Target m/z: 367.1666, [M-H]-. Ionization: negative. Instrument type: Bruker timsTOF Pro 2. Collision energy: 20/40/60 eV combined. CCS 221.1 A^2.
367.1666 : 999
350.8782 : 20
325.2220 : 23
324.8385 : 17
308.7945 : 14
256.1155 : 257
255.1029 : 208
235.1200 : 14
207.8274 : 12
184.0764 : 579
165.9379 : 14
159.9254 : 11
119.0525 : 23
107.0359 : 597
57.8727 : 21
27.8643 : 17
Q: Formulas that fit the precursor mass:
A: C21H24N2O4 (+0.7 ppm), C21H24F4O (-6.7 ppm), C15H29ClN2O6 (+6.7 ppm); 69 CHNOPSFCl formulas within 10 ppm
Q: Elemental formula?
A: C21H24N2O4
Q: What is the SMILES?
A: CC(NC(=O)C1CCOCC1)C(=O)Nc1ccc(Oc2ccccc2)cc1
